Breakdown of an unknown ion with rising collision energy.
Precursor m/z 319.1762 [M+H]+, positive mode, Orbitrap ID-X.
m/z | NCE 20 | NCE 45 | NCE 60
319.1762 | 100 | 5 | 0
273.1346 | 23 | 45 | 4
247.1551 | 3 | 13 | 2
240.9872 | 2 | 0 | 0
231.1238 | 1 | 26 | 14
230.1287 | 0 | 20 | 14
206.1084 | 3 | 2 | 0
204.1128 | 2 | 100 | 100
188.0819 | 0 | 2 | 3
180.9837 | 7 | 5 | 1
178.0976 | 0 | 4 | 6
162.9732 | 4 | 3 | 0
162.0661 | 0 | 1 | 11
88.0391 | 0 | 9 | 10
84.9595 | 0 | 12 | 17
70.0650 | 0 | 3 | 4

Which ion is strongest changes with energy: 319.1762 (C16H23N4O3+) at the low end, 204.1128 (C11H14N3O+) at the high end.
Base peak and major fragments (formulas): 273.1346 C14H17N4O2+; 247.1551 C13H19N4O+; 231.1238 C12H15N4O+; 230.1287 C13H16N3O+; 204.1128 C11H14N3O+; 162.0661 C8H8N3O+
Proposed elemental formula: C16H22N4O3
Putative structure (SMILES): CCOC(=O)N1CCN(c2ncc3c(n2)CC(C)CC3=O)CC1
Identified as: ethyl 4-(7-methyl-5-oxo-5,6,7,8-tetrahydroquinazolin-2-yl)piperazine-1-carboxylate
